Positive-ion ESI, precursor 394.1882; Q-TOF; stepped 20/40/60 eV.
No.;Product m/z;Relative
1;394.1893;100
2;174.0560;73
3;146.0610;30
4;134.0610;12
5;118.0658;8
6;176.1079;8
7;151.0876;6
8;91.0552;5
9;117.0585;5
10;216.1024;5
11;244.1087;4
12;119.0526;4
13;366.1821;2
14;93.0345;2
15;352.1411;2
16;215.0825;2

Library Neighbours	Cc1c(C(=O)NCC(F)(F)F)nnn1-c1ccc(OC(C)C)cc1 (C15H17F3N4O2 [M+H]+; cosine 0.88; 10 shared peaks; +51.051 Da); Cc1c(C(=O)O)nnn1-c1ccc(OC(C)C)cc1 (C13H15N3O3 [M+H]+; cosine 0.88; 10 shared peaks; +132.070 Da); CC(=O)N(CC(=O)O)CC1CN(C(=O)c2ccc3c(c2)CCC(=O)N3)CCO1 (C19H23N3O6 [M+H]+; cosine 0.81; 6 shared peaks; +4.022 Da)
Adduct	[M+H]+
Candidate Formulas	C21H23N5O3 (+2.1 ppm), C11H21F6N9 (-3.8 ppm), C17H29ClFN3O4 (-5.4 ppm), C13H30F3N5OS2 (-8.8 ppm); 82 CHNOPSFCl formulas within 10 ppm
Formula	C21H23N5O3
Precursor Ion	C21H24N5O3+
Fragments	151.0876 C8H11N2O+; 146.0610 C9H8NO+; 134.0610 C8H8NO+; 118.0658 C8H8N+; 91.0552 C7H7+
Rdbe	13
Smiles	Cc1cnc2c(c1)N(C(=O)c1nnn(-c3ccc(OC(C)C)cc3)c1C)CCO2
